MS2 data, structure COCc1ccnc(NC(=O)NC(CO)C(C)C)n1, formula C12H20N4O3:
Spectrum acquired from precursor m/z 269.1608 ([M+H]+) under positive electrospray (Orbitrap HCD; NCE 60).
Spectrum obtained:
140.0816	84	C6H10N3O+
134.0347	48	C6H4N3O+
126.0659	68	C5H8N3O+
108.0553	352	C5H6N3+
81.0444	999	C4H5N2+
69.0696	21	C5H9+
67.0414	47	C4H5N+
54.0337	30
